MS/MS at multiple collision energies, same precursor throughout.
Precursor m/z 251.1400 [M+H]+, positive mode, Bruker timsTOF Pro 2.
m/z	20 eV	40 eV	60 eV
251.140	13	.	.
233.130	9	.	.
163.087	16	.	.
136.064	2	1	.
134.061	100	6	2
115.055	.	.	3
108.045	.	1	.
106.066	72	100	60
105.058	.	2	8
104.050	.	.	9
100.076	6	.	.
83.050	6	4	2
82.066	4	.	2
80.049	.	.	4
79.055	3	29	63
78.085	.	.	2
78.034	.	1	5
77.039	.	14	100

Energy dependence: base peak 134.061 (C8H8NO+) at low CE -> 77.039 (C6H5+) at high CE.
fragments	163.087 C9H11N2O+, 134.061 C8H8NO+, 106.066 C7H8N+, 77.039 C6H5+
formula	C13H18N2O3
smiles	O=C(NCC1(O)CCOC1)c1[nH]ccc1C1CC1
